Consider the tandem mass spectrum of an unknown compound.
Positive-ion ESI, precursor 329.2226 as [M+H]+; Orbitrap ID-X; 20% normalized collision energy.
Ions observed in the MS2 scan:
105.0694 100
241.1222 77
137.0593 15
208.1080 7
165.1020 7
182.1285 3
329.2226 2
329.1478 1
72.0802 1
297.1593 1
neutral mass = 328.2151
formula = C20H28N2O2
smiles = COc1cc(CNCCN(C)C)ccc1OCCc1ccccc1
